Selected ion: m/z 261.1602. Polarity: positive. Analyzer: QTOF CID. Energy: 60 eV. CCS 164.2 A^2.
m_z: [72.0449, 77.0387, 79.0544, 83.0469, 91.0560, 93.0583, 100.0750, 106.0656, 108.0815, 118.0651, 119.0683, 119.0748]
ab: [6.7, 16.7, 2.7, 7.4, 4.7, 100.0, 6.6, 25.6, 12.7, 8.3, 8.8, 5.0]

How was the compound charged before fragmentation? [M+H]+. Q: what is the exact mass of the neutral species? 260.1525. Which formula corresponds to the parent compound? C15H20N2O2. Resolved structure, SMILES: CN(C(=O)CCNC(=O)C1CCC1)c1ccccc1.
